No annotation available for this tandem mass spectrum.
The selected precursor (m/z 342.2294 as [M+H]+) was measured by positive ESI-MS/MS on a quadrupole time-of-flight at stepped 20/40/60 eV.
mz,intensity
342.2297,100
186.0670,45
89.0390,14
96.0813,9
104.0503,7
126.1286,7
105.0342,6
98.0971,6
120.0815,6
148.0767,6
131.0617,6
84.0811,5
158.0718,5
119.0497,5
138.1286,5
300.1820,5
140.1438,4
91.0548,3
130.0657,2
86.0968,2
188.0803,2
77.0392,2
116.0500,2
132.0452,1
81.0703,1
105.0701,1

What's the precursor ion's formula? C19H28N5O+. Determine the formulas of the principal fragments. 186.0670 C10H8N3O+; 126.1286 C8H16N+; 104.0503 C7H6N+; 96.0813 C6H10N+; 89.0390 C7H5+. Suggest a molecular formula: C19H27N5O. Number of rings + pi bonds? 9. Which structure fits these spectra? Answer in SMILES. CC(C)N1CCCC(CNC(=O)c2ccc(Cn3cncn3)cc2)C1.
